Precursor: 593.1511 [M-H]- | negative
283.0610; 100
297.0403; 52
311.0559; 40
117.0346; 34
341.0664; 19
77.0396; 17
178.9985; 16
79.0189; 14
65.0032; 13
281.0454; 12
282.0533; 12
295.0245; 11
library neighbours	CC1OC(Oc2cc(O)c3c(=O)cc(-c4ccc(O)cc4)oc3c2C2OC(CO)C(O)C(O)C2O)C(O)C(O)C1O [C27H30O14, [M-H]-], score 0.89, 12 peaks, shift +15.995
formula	C27H30O15
name	Saponarin
smiles	O=c1cc(-c2ccc(O)cc2)oc2cc(OC3OC(CO)C(O)C(O)C3O)c(C3OC(CO)C(O)C(O)C3O)c(O)c12
reported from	Plagiomnium cuspidatum, Hordeum vulgare, Bryonia dioica and others
instrument	Orbitrap ID-X, MSn scans merged into one pseudo-MS2
collision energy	merged NCE 20/40/45/60
